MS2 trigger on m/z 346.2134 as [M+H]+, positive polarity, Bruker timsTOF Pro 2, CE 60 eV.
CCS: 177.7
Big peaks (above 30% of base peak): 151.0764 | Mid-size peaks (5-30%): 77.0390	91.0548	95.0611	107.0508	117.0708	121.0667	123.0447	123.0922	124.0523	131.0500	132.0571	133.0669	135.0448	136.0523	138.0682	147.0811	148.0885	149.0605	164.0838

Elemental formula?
C19H27N3O3
functional_groups:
methoxy; secondary amine; benzene ring; imidazole
Propose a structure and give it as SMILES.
COc1ccc(CC(C)NC2CCOC2c2nccn2C)cc1OC
